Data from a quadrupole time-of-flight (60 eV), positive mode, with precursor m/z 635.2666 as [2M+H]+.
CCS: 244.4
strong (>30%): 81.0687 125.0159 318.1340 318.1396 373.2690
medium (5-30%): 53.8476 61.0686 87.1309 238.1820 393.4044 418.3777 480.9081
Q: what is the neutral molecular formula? C17H20ClN3O
Give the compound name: 4-{3-[(2-chlorophenyl)methyl]azetidine-1-carbonyl}-1,3,5-trimethyl-1H-pyrazole
Structure, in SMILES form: Cc1nn(C)c(C)c1C(=O)N1CC(Cc2ccccc2Cl)C1
